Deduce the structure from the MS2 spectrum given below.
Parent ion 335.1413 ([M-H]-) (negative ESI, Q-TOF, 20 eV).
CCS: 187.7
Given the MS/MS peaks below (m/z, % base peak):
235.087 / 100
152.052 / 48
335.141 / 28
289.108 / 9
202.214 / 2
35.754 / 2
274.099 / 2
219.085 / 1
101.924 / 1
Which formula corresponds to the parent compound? C17H21FN2O4. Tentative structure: C1CC1N(CCC(=O)OCC)C(=O)c1cc(NC(C)=O)ccc1F.
